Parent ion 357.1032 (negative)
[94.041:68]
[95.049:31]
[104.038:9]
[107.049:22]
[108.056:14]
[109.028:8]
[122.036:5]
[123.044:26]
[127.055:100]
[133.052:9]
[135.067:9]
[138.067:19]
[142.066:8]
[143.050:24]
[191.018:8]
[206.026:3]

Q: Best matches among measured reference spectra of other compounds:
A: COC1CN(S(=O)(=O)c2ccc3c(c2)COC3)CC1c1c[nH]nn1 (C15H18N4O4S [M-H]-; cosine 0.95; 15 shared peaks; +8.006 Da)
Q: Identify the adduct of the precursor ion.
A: [M-H]-
Q: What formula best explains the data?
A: C17H18N4O3S
Q: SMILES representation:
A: c1cccc2cc(S(=O)(=O)N3CC(OC)C(c4c[nH]nn4)C3)ccc12
Q: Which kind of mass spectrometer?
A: Bruker timsTOF Pro 2
Q: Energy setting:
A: 60 eV
Q: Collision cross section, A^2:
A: 180.9
